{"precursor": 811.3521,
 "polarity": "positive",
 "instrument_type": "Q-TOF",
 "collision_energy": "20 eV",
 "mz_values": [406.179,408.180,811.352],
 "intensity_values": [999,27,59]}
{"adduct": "[2M+H]+", "formula": "C20H27N3O4S", "precursor_ion": "C40H55N6O8S2+", "smiles": "CS(=O)(=O)C1CCCN(C(=O)c2ccc3c(c2)[nH]c(=O)n3C2CCCC2)CC1"}
